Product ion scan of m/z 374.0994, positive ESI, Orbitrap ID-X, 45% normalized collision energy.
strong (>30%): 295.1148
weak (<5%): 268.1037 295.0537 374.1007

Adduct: [M+H]+
Neutral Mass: 373.0919
Precursor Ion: C18H20N3O2S2+
Fragments: 295.1148 C17H17N3S+
Formula: C18H19N3O2S2
Rdbe: 11
Groups: aniline nitrogen, sulfonamide, benzene ring, pyridine, thiazole
Smiles: CCCc1cc(-c2nc(-c3ccc(NS(C)(=O)=O)cc3)cs2)ccn1
